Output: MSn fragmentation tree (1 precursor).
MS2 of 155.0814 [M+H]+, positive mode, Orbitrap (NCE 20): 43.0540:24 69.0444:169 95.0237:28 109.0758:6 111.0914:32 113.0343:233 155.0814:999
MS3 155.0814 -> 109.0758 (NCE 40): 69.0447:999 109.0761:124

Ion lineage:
C7H11N2O2+ -(CH2O2)-> C6H9N2+
1. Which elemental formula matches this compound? C7H10N2O2
2. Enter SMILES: CC(C)c1[nH]ncc1C(=O)O
